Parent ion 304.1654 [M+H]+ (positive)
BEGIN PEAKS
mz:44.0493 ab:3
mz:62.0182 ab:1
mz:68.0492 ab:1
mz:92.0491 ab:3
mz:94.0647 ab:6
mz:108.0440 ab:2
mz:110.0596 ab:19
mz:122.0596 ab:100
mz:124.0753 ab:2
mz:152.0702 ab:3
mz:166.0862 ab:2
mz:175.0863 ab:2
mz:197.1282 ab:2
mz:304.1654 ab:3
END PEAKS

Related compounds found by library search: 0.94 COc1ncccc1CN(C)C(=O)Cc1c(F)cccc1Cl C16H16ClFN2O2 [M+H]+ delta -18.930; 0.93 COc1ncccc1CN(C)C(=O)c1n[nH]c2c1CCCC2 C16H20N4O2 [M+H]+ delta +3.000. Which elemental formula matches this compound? C16H21N3O3. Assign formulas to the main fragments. 122.0596 C7H8NO+; 110.0596 C6H8NO+; 94.0647 C6H8N+. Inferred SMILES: COc1ncccc1CN(C)C(=O)CCc1c(C)noc1C. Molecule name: 3-(3,5-DIMETHYL-1,2-OXAZOL-4-YL)-N-[(2-METHOXYPYRIDIN-3-YL)METHYL]-N-METHYLPROPANAMIDE. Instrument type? Orbitrap ID-X. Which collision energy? NCE 30%.
